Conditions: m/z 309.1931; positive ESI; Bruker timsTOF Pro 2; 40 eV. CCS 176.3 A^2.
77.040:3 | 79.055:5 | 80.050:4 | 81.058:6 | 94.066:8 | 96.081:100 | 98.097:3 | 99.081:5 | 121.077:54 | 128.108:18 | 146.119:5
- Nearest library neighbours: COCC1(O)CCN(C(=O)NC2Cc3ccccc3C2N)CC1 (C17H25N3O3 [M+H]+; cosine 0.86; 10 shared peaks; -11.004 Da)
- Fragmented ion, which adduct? [M+H]+
- What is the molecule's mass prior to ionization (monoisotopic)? 308.1848
- Formula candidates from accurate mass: C15H24N4O3 (+3.2 ppm), C13H26F2N4S (+3.9 ppm), C15H27ClF2N2 (+8.9 ppm); 15 CHNOPSFCl formulas within 10 ppm
- From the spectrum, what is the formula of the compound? C15H24N4O3
- Ion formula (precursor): C15H25N4O3+
- how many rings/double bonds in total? 6
- Best-matching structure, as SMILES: COCC1(O)CCN(C(=O)NC2CCc3cn[nH]c3C2)CC1
